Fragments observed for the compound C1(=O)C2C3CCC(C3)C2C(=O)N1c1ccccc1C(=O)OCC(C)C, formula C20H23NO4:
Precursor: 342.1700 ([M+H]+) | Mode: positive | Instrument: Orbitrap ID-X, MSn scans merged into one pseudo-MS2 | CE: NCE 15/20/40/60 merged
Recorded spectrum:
268.0969 (100), 174.0550 (25), 240.1021 (19), 198.0550 (13), 79.0542 (11), 162.0550 (4), 199.0628 (4), 93.0699 (4), 120.0443 (3), 55.0178 (3), 121.0648 (3), 146.0236 (3), 212.0708 (3), 146.0600 (3), 77.0385 (2)
